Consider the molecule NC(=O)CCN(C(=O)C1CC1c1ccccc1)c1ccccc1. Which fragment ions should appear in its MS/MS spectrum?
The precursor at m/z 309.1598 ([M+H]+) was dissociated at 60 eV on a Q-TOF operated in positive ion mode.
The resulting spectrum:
77.0402 6
91.0554 28
106.0663 8
115.0552 51
117.0706 28
126.0473 5
127.0548 100
144.0580 4
